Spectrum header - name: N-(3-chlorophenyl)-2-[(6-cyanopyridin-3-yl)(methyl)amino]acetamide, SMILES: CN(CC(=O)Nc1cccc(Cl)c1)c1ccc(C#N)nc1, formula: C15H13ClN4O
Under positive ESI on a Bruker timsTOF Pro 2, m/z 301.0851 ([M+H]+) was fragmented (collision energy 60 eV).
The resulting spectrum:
[77.0260, 7] C5H3N+
[78.0338, 12] C5H4N+
[90.0340, 5] C6H4N+
[91.0419, 4] C6H5N+
[92.0372, 9]
[92.0499, 11] C6H6N+
[93.0564, 6] C6H7N+
[103.0294, 18] C6H3N2+
[104.0372, 41] C6H4N2+
[105.0453, 39] C6H5N2+
[117.0452, 9] C7H5N2+
[118.0500, 30]
[119.0608, 26] C7H7N2+
[129.0449, 4] C8H5N2+
[130.0412, 14]
[131.0480, 10]
[132.0562, 100] C7H6N3+
[144.0562, 9] C8H6N3+
[146.0718, 30] C8H8N3+
[159.0439, 6]
